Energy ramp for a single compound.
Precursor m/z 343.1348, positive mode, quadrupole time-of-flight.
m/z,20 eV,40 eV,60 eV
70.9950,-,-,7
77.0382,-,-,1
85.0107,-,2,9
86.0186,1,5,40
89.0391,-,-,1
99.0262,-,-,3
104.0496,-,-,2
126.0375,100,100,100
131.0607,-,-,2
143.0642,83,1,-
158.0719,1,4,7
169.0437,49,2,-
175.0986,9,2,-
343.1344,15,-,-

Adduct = [M+H]+
Fragments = 169.0437 C7H9N2OS+, 143.0642 C6H11N2S+, 126.0375 C6H8NS+
Formula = C16H18N6OS
Smiles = Cc1nc(CNC(=O)NCc2cccc(-n3cncn3)c2)sc1C
